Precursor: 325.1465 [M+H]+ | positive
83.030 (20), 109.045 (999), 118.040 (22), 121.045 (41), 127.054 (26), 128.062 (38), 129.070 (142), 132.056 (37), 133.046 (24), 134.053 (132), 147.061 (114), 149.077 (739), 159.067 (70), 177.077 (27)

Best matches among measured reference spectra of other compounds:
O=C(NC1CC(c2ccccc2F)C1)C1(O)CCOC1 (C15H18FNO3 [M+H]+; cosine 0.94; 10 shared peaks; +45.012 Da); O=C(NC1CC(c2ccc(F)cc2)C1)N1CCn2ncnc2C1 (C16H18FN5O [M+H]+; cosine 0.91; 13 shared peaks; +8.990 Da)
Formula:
C18H17FN4O
Fragmentation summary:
149.077 C10H10F+, 134.053 C9H7F+, 109.045 C7H6F+
Diagnostic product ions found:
109.045 = fluorobenzyl
Predicted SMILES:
CN(C(=O)c1nccn2ccnc12)C(c1ccc(F)cc1)C1CC1
MS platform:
Bruker timsTOF Pro 2
CE:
40 eV
Collision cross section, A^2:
170.1
